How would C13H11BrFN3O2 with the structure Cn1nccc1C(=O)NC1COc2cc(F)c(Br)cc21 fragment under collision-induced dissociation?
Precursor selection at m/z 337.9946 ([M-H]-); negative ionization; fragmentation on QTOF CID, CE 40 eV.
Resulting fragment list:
78.9188:44[Br-] 81.0453:5[C4H5N2-] 123.0569:13[C6H7N2O-] 188.9356:86[C6H3BrFO-] 211.9515:3[C8H4BrFN-] 212.9357:70[C8H3BrFO-] 213.9311:100[C7H2BrFNO-] 228.9310:5[C8H3BrFO2-] 255.9418:5[C9H4BrFNO2-] 292.9736:7[C12H7BrFN2O-] 337.9955:3[C13H10BrFN3O2-]
Collision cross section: 165.8
